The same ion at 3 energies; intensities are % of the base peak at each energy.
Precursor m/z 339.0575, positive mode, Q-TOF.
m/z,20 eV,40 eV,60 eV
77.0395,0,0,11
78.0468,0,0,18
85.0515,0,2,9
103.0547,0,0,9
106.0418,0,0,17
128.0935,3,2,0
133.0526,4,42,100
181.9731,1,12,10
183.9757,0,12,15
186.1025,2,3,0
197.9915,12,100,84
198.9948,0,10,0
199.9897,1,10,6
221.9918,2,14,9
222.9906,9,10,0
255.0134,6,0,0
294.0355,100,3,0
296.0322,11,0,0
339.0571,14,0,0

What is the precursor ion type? [M+H]+
Determine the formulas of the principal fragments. 294.0355 C11H13BrN5+; 221.9918 C10H9BrN+; 197.9915 C8H9BrN+; 183.9757 C7H7BrN+; 181.9731 C8H7Br+; 78.0468 C6H6+; 77.0395 C6H5+
Identify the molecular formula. C12H15BrN6O
Suggested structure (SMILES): CN(Cc1nnn(C)n1)C(C(N)=O)c1cccc(Br)c1
